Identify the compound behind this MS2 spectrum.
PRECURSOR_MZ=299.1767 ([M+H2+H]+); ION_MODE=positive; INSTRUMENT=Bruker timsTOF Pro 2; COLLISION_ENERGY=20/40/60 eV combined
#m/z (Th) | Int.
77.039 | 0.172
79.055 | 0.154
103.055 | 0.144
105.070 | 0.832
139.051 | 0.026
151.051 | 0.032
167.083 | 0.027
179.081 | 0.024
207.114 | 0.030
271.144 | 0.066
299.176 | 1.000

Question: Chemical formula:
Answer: C18H20N2O2
Question: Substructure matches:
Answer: ester, benzene ring, pyridine
Question: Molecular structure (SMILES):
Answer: CCOC(=O)c1ccc(N2CCc3ccccc3C2C)nc1
